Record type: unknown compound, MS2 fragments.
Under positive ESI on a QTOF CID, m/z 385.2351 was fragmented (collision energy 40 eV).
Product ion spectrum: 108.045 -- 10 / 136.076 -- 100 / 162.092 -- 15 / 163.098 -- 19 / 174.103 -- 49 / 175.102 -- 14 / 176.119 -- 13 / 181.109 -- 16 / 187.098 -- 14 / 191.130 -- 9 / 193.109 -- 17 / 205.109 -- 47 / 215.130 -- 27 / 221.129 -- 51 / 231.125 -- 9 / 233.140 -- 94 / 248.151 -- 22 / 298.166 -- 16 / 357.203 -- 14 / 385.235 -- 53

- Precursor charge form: [M+H]+
- Assigned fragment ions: 248.151 C12H18N5O+, 233.140 C12H17N4O+, 215.130 C12H15N4+, 205.109 C10H13N4O+, 193.109 C9H13N4O+, 174.103 C10H12N3+, 163.098 C8H11N4+, 136.076 C8H10NO+
- Give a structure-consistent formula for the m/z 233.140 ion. C12H17N4O+
- Which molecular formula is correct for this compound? C20H28N6O2
- Enter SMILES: CCOc1cncc(CNC2CCN(c3nc(C(=O)NC)nc(C)c3C)C2)c1
